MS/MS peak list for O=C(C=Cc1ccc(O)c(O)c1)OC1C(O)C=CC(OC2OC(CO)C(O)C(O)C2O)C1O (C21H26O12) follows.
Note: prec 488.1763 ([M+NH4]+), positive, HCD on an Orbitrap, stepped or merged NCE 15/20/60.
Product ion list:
     peak       m/z      相対強度
        1   65.0384        29
        2   89.0384        32
        3   93.0333        27
        4  111.0440       126
        5  117.0334        73
        6  135.0441       197
        7  145.0285       215
        8  163.0391       999
        9  181.0498        76
       10  273.0763        25
       11  291.0867       631
       12  309.0973       579
